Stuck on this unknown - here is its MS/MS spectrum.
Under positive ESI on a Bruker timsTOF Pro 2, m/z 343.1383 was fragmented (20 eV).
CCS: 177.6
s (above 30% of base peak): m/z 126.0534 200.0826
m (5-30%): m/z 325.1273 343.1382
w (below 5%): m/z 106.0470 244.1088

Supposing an [M+H]+ ion, M works out to 343.1383 - 1.0073 = 342.1310 Da.
Mass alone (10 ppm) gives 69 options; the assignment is C15H17F3N4O2, error +1.9 ppm, RDBE 8.
Product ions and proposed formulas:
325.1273 C15H16F3N4O+, loss of water (H2O)
126.0534 C4H7F3N+, loss of C11H11N3O2
106.0470 C4H6F2N+, loss of C11H12FN3O2
Explained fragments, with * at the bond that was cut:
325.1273 *CCN(CC(F)(F)F)C(=O)c1cnn(-c2cc(C)cc(C)c2)n1
126.0534 *CCN(*)CC(F)(F)F
The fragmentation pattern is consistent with Cc1cc(C)cc(-n2ncc(C(=O)N(CCO)CC(F)(F)F)n2)c1, formula C15H17F3N4O2.
